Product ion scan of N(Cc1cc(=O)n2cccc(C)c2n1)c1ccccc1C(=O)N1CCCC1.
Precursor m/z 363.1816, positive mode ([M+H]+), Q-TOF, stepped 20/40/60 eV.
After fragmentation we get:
over 30%:
292.1082 363.1815
5 to 30%:
173.0717 145.0772 264.1134 236.1189 92.0502 120.0458
up to 5%:
246.1032 274.0978 119.0614 133.0771 248.1186
Ion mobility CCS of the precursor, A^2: 183.1
